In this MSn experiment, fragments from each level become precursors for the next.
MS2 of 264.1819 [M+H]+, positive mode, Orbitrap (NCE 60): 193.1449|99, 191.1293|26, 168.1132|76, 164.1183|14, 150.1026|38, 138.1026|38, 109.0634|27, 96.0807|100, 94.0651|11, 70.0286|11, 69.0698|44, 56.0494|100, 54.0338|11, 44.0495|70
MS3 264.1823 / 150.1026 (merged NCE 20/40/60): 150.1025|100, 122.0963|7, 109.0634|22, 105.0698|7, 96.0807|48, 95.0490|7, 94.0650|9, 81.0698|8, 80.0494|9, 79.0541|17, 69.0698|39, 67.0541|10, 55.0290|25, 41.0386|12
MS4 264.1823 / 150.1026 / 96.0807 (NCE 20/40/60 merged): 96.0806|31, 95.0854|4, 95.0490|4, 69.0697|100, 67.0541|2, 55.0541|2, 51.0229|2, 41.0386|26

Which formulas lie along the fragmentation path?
C13H22N5O+, minus C5H10N2O gives C8H12N3+, minus C2H2N2 gives C6H10N+
- Candidate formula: C13H21N5O
- Give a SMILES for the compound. C1Cn2c(nnc2C2CCCC2)CN1C(=O)NCC
